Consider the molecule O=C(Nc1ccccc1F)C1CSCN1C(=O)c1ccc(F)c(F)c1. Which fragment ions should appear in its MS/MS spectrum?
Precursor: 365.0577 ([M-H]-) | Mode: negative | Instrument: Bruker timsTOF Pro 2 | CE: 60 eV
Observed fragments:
# mid, 5 to 30%
90.0346, 93.0142, 118.0304, 167.0195, 176.0179
# high, over 30%
84.9750, 110.0409, 113.0216
Collision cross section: 177.5
